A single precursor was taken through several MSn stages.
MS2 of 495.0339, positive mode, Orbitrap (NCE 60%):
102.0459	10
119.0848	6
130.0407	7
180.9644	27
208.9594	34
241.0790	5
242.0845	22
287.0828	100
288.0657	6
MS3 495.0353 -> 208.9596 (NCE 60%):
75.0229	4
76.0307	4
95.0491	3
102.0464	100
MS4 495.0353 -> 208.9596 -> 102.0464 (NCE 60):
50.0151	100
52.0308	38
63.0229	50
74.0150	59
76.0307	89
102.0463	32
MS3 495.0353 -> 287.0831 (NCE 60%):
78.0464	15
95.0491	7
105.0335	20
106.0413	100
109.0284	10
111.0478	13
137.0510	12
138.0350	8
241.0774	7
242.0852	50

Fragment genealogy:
C24H17BrFN2O4+ -(C15H11FN2O3)-> C9H6BrO+ -(CBrO)-> C8H6+
C24H17BrFN2O4+ -(C9H5BrO)-> C15H12FN2O3+
Selected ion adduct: [M+H]+
Formula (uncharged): C24H16BrFN2O4
Putative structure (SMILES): O=C(O)Cc1ccc2oc(-c3ccc(NC(=O)C=Cc4ccc(Br)cc4)c(F)c3)nc2c1
